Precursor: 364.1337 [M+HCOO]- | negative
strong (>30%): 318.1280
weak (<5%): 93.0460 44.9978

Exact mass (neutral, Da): 319.1354
Formula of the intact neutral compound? C16H21N3O2S
Proposed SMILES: CC(C)(C)c1ccc(S(=O)(=O)N2CCc3nc[nH]c3C2)cc1
MS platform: Orbitrap ID-X
Collision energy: NCE 15%
